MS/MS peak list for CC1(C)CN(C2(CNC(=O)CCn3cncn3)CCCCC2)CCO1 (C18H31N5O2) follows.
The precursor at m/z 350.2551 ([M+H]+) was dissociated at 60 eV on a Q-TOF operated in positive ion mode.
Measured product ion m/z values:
mz  Rel. Int.  Annotation
67.0545  22  C5H7+
70.0404  6  C2H4N3+
71.0738  4  C4H9N+
72.0447  21  C3H6NO+
72.0816  4  C4H10N+
79.0547  3  C6H7+
84.0429  2  C4H6NO+
91.0554  3  C7H7+
93.0703  16  C7H9+
95.0859  100  C7H11+
98.0971  8  C6H12N+
112.1132  19  C7H14N+
116.1076  33  C6H14NO+
166.1231  4  C10H16NO+
